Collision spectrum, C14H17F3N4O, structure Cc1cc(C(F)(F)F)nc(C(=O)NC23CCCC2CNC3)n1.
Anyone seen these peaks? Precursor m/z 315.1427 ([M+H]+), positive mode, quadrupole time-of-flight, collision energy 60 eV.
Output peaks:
Product m/z	relative abundance	Annotation
179.044	9
161.033	100	C6H4F3N2+
141.027	24
114.016	5
110.097	22	C7H12N+
93.071	19
91.055	20	C7H7+
81.070	31	C6H9+
80.050	7	C5H6N+
79.055	16
77.039	27	C6H5+
